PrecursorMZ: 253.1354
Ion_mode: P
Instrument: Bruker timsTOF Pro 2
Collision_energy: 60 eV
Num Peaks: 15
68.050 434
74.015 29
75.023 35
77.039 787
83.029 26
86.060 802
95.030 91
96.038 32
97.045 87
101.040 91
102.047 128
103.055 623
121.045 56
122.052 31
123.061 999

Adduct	[M+H]+
Formula	C13H17FN2O2
Rdbe	6
Smiles	Cc1ccc(CNC(=O)C2CC(O)CN2)cc1F
